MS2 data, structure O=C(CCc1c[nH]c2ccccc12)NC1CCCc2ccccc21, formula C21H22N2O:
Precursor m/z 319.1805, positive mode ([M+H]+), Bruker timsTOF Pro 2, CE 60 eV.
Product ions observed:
{"mz": [77.039, 91.054, 103.054, 115.055, 116.062, 129.070, 130.065, 131.086],
 "h": [5, 100, 11, 9, 22, 16, 96, 62],
 "ann": ["C6H5+", "C7H7+", "C8H7+", "C9H7+", "C9H8+", "C10H9+", "C9H8N+", "C10H11+"]}
CCS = 177.0
